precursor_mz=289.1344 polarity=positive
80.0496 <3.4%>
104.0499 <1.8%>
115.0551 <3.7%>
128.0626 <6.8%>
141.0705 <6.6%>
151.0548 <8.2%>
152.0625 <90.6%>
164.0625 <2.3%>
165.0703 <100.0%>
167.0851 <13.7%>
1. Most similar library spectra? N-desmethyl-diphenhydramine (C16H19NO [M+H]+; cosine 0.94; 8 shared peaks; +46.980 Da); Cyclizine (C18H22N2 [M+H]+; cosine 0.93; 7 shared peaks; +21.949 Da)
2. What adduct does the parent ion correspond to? [M+H]+
3. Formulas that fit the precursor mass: C17H21O2P (-2.8 ppm), C19H16N2O (+3.0 ppm), C16H20N2OS (-8.7 ppm); 27 CHNOPSFCl formulas within 10 ppm
4. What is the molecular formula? C19H16N2O
5. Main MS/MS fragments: 167.0851 C13H11+, 165.0703 C13H9+, 80.0496 C5H6N+
6. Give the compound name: N-(diphenylmethyl)pyridine-4-carboxamide
7. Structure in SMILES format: C(=O)(NC(c1ccccc1)c1ccccc1)c1ccncc1
8. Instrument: Bruker timsTOF Pro 2
9. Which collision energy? 60 eV
10. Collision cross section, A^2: 181.2
